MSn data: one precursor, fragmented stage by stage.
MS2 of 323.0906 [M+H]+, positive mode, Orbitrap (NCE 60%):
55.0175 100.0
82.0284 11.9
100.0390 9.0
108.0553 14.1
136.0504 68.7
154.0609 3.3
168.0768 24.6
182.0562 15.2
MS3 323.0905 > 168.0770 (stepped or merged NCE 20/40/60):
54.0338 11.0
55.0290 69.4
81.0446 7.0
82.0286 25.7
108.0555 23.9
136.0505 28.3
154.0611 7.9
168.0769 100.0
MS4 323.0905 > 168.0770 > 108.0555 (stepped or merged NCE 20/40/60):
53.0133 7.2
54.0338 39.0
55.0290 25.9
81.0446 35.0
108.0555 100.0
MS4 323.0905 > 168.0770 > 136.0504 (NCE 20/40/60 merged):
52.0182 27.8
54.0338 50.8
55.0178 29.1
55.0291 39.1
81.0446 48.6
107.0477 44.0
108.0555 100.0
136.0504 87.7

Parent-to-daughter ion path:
C14H16ClN4O3+ -(C7H6ClNO)-> C7H10N3O2+ -(C2H4O2)-> C5H6N3+
C14H16ClN4O3+ -(C7H6ClNO)-> C7H10N3O2+ -(CH4O)-> C6H6N3O+
Formula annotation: C14H15ClN4O3. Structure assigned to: 2-[2-AMINO-4-(METHOXYMETHYL)-6-OXO-1,6-DIHYDROPYRIMIDIN-1-YL]-N-(4-CHLOROPHENYL)ACETAMIDE. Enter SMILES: COCc1cc(=O)n(CC(=O)Nc2ccc(Cl)cc2)c(N)n1.
